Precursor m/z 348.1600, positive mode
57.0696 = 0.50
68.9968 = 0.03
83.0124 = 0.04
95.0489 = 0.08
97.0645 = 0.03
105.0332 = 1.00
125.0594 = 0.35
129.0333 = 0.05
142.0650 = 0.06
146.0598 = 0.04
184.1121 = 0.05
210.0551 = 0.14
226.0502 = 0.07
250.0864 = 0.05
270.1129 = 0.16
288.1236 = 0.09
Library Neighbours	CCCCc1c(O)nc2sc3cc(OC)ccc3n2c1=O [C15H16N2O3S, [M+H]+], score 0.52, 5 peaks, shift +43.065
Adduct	[M+H]+
Neutral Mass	347.1521
Formula	C22H21NO3
Precursor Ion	C22H22NO3+
Smiles	c1(-c2[nH]c(O)c(CCCC)c(=O)c2C(=O)c2ccccc2)ccccc1
Instrument	Orbitrap ID-X
Collision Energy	NCE 60
